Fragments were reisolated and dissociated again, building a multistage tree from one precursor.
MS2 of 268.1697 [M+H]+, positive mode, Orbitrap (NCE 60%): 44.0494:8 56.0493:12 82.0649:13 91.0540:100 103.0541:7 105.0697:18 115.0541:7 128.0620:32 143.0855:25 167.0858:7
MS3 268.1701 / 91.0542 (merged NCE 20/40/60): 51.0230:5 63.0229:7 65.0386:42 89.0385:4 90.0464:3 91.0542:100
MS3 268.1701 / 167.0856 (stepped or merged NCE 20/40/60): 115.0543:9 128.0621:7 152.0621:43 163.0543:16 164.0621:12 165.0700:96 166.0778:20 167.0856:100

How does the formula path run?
C18H22NO+, minus C11H15NO gives C7H7+
C18H22NO+, minus C5H11NO gives C13H11+
Question: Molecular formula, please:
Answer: C18H21NO
Question: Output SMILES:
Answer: c1ccc(C(O)(c2ccccc2)C2CCNCC2)cc1
Question: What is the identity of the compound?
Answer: Azacyclonol
